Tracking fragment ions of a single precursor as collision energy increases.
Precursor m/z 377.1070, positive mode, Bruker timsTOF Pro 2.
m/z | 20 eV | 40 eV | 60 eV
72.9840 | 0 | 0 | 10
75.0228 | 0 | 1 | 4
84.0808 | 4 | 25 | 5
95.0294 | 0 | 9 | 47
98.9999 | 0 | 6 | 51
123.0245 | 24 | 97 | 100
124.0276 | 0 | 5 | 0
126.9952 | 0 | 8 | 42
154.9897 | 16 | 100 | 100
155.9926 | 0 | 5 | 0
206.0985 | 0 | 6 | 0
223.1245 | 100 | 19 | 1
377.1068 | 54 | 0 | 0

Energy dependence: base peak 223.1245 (C12H16FN2O+) at low CE -> 123.0245 (C7H4FO+) at high CE.
State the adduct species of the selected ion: [M+H]+
Note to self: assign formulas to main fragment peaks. 223.1245 C12H16FN2O+, 154.9897 C7H4ClO2+, 123.0245 C7H4FO+, 98.9999 C5H4Cl+, 95.0294 C6H4F+, 84.0808 C5H10N+
What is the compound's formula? C19H18ClFN2O3
Q: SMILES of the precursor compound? O=C(NC1CCN(C(=O)c2cc(Cl)ccc2O)CC1)c1ccc(F)cc1
Name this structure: N-[1-(5-chloro-2-hydroxybenzoyl)piperidin-4-yl]-4-fluorobenzamide
